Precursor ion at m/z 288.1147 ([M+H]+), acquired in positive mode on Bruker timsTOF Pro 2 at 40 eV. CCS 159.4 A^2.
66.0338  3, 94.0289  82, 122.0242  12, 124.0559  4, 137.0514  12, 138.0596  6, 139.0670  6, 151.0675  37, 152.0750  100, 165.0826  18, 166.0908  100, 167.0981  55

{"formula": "C15H14FN3O2", "fragments": "167.0981 C9H12FN2+, 166.0908 C9H11FN2+, 152.0750 C8H9FN2+, 151.0675 C8H8FN2+, 94.0289 C5H4NO+", "smiles": "CN1CCN(C(=O)c2ncccc2O)c2ccc(F)cc21"}
